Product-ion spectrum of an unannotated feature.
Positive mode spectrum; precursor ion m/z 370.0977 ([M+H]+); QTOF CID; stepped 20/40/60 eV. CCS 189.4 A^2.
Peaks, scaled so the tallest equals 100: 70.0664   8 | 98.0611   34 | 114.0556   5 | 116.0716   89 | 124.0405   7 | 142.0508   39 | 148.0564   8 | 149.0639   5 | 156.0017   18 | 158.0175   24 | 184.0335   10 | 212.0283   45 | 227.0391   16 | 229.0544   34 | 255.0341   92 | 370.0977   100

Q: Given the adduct [M+H]+, what is the neutral mass? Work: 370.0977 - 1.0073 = 369.0904 Da.
Of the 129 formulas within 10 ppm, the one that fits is C16H17ClFN3O4 (+3.4 ppm, RDBE 9).
Explained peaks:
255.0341 C11H9ClFN2O2+, loss of C5H9NO2
229.0544 C10H11ClFN2O+, loss of C6H7NO3
212.0283 C10H8ClFNO+, loss of C6H10N2O3
158.0175 C7H6ClFN+, loss of C9H12N2O4
156.0017 C7H4ClFN+, loss of C9H14N2O4
116.0716 C5H10NO2+, loss of C11H8ClFN2O2
98.0611 C5H8NO+, loss of C11H10ClFN2O3
Explained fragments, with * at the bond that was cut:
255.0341 *C(=O)NC1CCN(c2ccc(F)c(Cl)c2)C1=O
229.0544 *NC1CCN(c2ccc(F)c(Cl)c2)C1=O
212.0283 *C1CCN(c2ccc(F)c(Cl)c2)C1=O
158.0175 *CN(*)c1ccc(F)c(Cl)c1
Candidate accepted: O=C(O)C1CCN(C(=O)NC2CCN(c3ccc(F)c(Cl)c3)C2=O)C1, C16H17ClFN3O4.
Closely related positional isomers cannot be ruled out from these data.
